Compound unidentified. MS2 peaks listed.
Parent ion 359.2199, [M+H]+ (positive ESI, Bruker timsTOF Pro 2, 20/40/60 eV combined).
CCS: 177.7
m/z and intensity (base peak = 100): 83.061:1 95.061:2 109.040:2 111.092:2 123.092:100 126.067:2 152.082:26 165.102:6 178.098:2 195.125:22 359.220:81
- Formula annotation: C18H26N6O2
- Annotation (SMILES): n1c(C)c(CCC(=O)N2CCN(c3nccc(OC)n3)CC2)c(C)n1C
